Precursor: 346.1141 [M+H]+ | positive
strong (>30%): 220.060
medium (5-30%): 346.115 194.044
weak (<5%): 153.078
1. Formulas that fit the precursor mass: C16H16FN5OS (+2.5 ppm), C14H20ClN3O5 (-6.7 ppm), C13H26ClFNO2PS (-7.6 ppm), C13H12FN9O2 (-8.6 ppm); 71 CHNOPSFCl formulas within 10 ppm
2. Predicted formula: C16H16FN5OS
3. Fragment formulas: 220.060 C12H11FNS+, 194.044 C10H9FNS+
4. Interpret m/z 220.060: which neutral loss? C4H6N4O
5. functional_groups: amide, benzene ring, thiazole, aryl fluoride
6. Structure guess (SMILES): Cc1nc(-c2ccccc2F)sc1C(C)NC(=O)Cn1cncn1
7. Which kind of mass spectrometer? Bruker timsTOF Pro 2
8. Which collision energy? 20 eV
9. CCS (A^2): 179.5
